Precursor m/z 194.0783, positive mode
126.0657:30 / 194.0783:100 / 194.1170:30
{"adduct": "[M+Na]+", "candidate_formulas": "C8H13NO3 (-2.7 ppm)", "formula": "C8H13NO3", "smiles": "CC(CC(=O)O)N1CCCC1=O", "instrument": "Orbitrap ID-X", "collision_energy": "30% (normalized)"}
